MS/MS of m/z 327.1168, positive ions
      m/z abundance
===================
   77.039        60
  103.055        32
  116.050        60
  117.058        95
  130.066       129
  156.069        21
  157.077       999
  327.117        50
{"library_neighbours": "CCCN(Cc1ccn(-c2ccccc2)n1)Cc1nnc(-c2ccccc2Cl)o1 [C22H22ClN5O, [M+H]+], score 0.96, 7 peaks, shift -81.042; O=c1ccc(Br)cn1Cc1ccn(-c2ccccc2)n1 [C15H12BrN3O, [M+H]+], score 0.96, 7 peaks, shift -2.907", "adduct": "[M+H]+", "neutral_mass": "326.1089", "candidate_formulas": "C9H18F4N2O6 (-1.8 ppm), C18H18N2O2S (+1.9 ppm), C7H18ClF3N6O3 (+4.4 ppm), C10H17ClF2N6O2 (+7.9 ppm), C12H23ClN2O4S (+8.6 ppm); 65 CHNOPSFCl formulas within 10 ppm", "formula": "C18H18N2O2S", "fragments": "157.077 C10H9N2+, 103.055 C8H7+, 77.039 C6H5+", "groups": "sulfone, benzene ring, pyrazole", "smiles": "O=S(=O)(CCc1ccccc1)Cc1ccn(-c2ccccc2)n1", "instrument": "Bruker timsTOF Pro 2", "collision_energy": "stepped 20/40/60 eV", "ccs": "175.7"}
